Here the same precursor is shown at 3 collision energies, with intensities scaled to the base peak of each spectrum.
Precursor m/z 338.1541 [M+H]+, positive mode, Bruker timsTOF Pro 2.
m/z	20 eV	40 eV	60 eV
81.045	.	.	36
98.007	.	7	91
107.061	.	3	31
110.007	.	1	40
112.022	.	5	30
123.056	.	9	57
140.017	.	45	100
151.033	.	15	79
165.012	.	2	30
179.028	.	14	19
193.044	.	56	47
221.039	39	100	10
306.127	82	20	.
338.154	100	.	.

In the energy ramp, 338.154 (C16H24N3O3S+) starts as the base peak and 140.017 (C6H6NOS+) ends as it.
FRAGMENTS: 306.127 C15H20N3O2S+; 221.039 C10H9N2O2S+; 193.044 C9H9N2OS+; 179.028 C8H7N2OS+; 151.033 C7H7N2S+; 140.017 C6H6NOS+; 110.007 C5H4NS+; 98.007 C4H4NS+
FORMULA: C16H23N3O3S
SMILES: CCC(C)(CNC(=O)c1sc(-c2c(C)noc2C)nc1C)OC
NAME: 2-(3,5-dimethyl-1,2-oxazol-4-yl)-N-(2-methoxy-2-methylbutyl)-4-methyl-1,3-thiazole-5-carboxamide
